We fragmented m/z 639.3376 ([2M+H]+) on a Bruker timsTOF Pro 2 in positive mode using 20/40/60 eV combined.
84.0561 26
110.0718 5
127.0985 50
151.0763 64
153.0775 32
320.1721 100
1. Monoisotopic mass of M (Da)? 319.1644
2. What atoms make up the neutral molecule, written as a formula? C15H21N5O3
3. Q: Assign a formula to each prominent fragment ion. 320.1721 C15H22N5O3+; 151.0763 C9H11O2+; 127.0985 C5H11N4+
4. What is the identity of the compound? 1-[(3,4-dimethoxyphenyl)methyl]-3-[1-(4-methyl-4H-1,2,4-triazol-3-yl)ethyl]urea
5. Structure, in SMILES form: c1(C(C)NC(=O)NCc2ccc(OC)c(OC)c2)nncn1C
